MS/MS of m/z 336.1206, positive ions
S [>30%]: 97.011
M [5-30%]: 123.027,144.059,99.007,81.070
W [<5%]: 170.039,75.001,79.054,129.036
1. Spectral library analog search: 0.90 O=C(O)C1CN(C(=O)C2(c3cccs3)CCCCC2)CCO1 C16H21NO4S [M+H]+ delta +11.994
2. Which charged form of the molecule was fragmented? [M+H]+
3. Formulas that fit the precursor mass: C13H22FN3O2S2 (-1.3 ppm), C16H21N3OS2 (+2.1 ppm), C8H23ClN5O5P (+2.4 ppm), C11H13F4N7O (+4.6 ppm), C11H19FN5O4P (-7.6 ppm); 66 CHNOPSFCl formulas within 10 ppm
4. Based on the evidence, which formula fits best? C16H21N3OS2
5. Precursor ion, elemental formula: C16H22N3OS2+
6. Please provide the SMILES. CC(C)c1nnc(NC(=O)C2(c3cccs3)CCCCC2)s1
7. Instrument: Bruker timsTOF Pro 2
8. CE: 60 eV
9. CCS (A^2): 181.2
